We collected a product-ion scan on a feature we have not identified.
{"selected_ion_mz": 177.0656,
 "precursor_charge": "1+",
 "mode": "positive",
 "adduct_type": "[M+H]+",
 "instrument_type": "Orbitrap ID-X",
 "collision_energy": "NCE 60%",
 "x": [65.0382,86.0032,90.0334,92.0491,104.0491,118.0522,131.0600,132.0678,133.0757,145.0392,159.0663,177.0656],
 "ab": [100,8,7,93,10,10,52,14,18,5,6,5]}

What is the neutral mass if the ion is [M+H]+? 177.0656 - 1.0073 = 176.0583 Da.
5 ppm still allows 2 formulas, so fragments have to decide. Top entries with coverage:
C9H8N2O2 -1.4 ppm, 96%
C4H9ClN6 +3.4 ppm, 0%
Peak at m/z 131.0600: consistent with C8H7N2+ from C9H8N2O2, impossible for C4H9ClN6.
Given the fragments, C9H8N2O2 is the most plausible formula (-1.4 ppm; RDBE 7).
Explaining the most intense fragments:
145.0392 C8H5N2O+, loss of CH4O
133.0757 C8H9N2+, loss of carbon dioxide (CO2)
132.0678 C8H8N2+, loss of CHO2
131.0600 C8H7N2+, loss of formic acid (or H2O + CO) (CH2O2)
118.0522 C7H6N2+, loss of C2H3O2
The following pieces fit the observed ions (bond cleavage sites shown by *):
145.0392 *C(=O)c1ccc2c(c1)ncn2*
133.0757 *c1ccc2c(c1)ncn2C
132.0678 *c1ccc2c(c1)ncn2C
131.0600 *c1ccc2c(c1)ncn2C
Formula C9H8N2O2 - structure C(=O)(O)c1ccc2c(c1)ncn2C.
